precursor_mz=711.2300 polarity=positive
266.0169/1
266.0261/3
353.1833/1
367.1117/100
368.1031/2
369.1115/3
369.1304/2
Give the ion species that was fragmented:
[2M+Na]+
Assigned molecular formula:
C15H21FN2O4S
MS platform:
Bruker timsTOF Pro 2
Which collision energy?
60 eV
Collision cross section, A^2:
262.5
